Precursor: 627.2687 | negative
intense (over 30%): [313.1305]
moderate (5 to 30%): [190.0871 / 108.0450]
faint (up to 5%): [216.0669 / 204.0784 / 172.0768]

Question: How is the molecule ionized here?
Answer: [2M-H]-
Question: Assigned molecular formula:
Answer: C16H18N4O3
Question: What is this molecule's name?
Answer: N-(2-hydroxyphenyl)-1-(1-methyl-1H-pyrazol-4-yl)-6-oxopiperidine-3-carboxamide
Question: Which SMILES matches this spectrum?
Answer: N1(c2cnn(C)c2)CC(C(=O)Nc2ccccc2O)CCC1=O
Question: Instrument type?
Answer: Bruker timsTOF Pro 2
Question: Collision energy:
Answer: 40 eV
Question: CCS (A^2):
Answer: 233.1
